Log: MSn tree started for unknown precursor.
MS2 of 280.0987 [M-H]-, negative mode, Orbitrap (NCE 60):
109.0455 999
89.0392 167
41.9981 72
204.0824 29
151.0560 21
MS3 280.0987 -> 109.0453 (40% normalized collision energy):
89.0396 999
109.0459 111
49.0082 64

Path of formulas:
C14H15FNO4- -(C7H9NO4)-> C7H6F-
- Molecular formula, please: C14H16FNO4
- Which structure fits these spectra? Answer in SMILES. Cc1cc(F)ccc1C(=O)NC1(C(=O)O)CCOCC1
